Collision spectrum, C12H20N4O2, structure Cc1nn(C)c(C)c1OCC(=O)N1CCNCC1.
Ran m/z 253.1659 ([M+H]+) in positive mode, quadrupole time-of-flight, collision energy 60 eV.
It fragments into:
70.0654 / 21, 83.0611 / 24, 84.0451 / 14, 84.0690 / 19, 85.0770 / 100, 87.0916 / 19, 95.0608 / 19, 97.0763 / 34, 98.0603 / 34, 99.0921 / 33, 109.0766 / 22, 110.0613 / 17, 111.0564 / 21, 123.0909 / 17, 125.0719 / 40, 127.0875 / 27
CCS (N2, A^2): 160.8
